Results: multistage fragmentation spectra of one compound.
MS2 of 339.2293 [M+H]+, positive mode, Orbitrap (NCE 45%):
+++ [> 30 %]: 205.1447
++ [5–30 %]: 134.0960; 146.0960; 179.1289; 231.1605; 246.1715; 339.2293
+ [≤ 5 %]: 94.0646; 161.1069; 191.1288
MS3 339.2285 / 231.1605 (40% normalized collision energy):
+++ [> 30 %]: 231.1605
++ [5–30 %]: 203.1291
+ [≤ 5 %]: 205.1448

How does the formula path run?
C19H27N6+, minus C6H8N2 gives C13H19N4+
Give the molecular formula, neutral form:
C19H26N6
Propose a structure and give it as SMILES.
c1(N2CCCC2)cc(C)nc(N2CCN(Cc3cccnc3)CC2)n1
